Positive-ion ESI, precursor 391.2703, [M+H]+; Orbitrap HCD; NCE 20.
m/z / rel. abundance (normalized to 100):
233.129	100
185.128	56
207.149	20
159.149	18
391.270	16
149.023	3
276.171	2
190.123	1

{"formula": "C21H34N4O3", "rdbe": "7", "smiles": "COc1ccccc1N1CCC(NC(=O)NCCN2CCOC(C)(C)C2)CC1"}
